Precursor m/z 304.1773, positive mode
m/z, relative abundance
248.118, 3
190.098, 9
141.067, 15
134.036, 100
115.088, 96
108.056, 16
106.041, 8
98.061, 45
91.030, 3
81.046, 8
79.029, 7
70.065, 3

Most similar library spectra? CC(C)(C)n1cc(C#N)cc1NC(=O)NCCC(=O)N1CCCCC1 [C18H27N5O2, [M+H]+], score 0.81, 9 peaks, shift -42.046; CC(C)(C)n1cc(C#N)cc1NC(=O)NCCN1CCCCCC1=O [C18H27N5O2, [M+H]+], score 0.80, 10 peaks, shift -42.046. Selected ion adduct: [M+H]+. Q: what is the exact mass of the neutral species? 303.1695. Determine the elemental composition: C15H21N5O2. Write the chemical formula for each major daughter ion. 141.067 C6H9N2O2+, 134.036 C6H4N3O+, 115.088 C5H11N2O+, 108.056 C5H6N3+, 98.061 C5H8NO+. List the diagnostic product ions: 70.065 = pyrrolinium (proline/pyrrolidine immonium). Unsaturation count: 8. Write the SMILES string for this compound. CC(C)(C)n1cc(C#N)cc1NC(=O)NCC1CCC(=O)N1. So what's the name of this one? 3-(1-tert-butyl-4-cyano-1H-pyrrol-2-yl)-1-[(5-oxopyrrolidin-2-yl)methyl]urea. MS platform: Bruker timsTOF Pro 2. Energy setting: 20/40/60 eV combined. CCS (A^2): 185.7.
